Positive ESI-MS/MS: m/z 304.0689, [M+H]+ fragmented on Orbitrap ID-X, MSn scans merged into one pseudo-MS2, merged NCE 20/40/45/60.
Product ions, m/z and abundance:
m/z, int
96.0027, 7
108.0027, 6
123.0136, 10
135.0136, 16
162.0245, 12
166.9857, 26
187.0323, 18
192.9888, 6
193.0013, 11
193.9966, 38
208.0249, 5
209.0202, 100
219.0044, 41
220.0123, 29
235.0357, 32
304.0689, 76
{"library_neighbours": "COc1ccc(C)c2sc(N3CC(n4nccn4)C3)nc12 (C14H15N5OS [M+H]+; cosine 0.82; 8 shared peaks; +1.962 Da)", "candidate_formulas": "C13H13N5S2 (+1.3 ppm), C17H12ClF2N (-3.3 ppm), C8H5F4N9 (+4.0 ppm), C12H18ClN3S2 (-4.8 ppm); 29 CHNOPSFCl formulas within 5 ppm", "formula": "C13H13N5S2", "fragments": "219.0044 C10H7N2S2+; 209.0202 C9H9N2S2+; 193.9966 C8H6N2S2+", "smiles": "CSc1cccc2sc(N3CC(n4nccn4)C3)nc12"}
